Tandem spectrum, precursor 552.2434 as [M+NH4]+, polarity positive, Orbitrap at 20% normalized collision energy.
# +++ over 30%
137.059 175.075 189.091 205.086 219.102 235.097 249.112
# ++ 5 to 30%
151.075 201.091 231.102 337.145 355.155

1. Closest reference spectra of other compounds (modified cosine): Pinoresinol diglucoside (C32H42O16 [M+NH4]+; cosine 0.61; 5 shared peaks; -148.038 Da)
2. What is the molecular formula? C27H34O11
3. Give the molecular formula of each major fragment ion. 249.112 C14H17O4+, 189.091 C12H13O2+, 175.075 C11H11O2+
4. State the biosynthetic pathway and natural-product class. Shikimates and Phenylpropanoids; Lignans
5. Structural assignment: COc1ccc(C2OCC3C(c4ccc(OC5OC(CO)C(O)C(O)C5O)c(OC)c4)OCC23)cc1OC
6. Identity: Phillyrin
7. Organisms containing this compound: Forsythia suspensa, Phillyrea latifolia and 9 more
